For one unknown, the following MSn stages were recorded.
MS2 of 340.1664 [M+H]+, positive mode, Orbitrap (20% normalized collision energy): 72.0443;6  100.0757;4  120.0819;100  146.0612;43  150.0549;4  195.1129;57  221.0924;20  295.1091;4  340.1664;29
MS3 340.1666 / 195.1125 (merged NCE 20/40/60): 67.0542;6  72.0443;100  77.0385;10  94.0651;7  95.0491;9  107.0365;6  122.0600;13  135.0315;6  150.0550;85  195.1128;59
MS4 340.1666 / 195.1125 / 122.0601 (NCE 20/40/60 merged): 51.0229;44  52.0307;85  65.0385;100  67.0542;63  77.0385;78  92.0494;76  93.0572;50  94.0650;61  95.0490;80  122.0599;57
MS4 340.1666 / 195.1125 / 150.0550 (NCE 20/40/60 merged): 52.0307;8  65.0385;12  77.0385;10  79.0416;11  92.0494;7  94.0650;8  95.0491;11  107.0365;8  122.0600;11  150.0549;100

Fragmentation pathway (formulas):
C16H23FN3O4+, minus C6H8FNO2 gives C10H15N2O2+, minus C3H7NO gives C7H8NO+
C16H23FN3O4+, minus C6H8FNO2 gives C10H15N2O2+, minus C2H7N gives C8H8NO2+
Formula	C16H22FN3O4
Smiles	COc1cc(C(=O)N(C)C)ccc1NC(=O)N1CCC(F)(CO)C1
